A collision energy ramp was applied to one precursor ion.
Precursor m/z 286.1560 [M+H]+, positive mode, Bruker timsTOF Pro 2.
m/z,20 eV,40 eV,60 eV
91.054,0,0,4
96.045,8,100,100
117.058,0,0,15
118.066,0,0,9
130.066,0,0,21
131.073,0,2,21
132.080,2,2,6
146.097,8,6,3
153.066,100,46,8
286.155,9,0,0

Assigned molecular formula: C16H19N3O2
Predicted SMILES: c1(=O)n(C)cc(CN2CC(C)c3ccccc32)c(=O)n1C
